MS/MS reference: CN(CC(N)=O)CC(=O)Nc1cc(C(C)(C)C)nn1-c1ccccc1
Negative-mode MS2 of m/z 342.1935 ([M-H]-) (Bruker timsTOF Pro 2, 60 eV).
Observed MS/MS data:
mz_array = { 65.0152, 92.0518, 111.0215, 125.0353, 127.0515, 141.0463, 148.0532, 149.0596, 164.0843, 214.1392, 224.0818, 240.1151 };
intensity_array = { 163, 859, 104, 82, 337, 128, 122, 224, 999, 200, 113, 269 };
assignment = ["C3HN2-", "", "C4H3N2O2-", "C5H5N2O2-", "C5H7N2O2-", "C9H5N2-", "", "", "C8H10N3O-", "", "C13H10N3O-", "C14H14N3O-"]
Ion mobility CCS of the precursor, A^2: 194.2
